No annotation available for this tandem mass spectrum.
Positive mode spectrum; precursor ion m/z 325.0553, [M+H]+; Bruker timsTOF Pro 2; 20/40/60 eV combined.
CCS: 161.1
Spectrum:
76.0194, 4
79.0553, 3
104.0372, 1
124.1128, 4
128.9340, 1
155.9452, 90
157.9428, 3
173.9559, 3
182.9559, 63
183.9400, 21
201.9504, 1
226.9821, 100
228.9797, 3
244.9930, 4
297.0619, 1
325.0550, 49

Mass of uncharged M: 324.0473
Composition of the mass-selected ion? C14H18BrN2O2+
Which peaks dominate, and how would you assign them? 226.9821 C8H8BrN2O+; 183.9400 C6H3BrNO+; 182.9559 C6H4BrN2+; 155.9452 C5H3BrN+; 76.0194 C5H2N+
Predicted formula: C14H17BrN2O2
RDBE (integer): 7
Contained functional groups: amide, pyridine, morpholine, aryl bromide
Give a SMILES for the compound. O=C(c1ncccc1Br)N1CCOC2CCCCC21
